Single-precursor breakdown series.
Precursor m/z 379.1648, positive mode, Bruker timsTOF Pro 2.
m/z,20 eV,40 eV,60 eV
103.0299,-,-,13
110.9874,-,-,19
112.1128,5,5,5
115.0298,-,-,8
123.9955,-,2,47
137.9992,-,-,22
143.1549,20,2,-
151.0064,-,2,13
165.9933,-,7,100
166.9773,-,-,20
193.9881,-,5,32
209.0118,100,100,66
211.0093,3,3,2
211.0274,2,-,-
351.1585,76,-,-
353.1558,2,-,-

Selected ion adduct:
[M+H]+
Fragment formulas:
143.1549 C8H19N2+
Which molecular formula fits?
C17H23ClN6O2
Structure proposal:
COc1cc(-n2cnnn2)c(Cl)cc1C(=O)N(C)CC1CCCN(C)C1
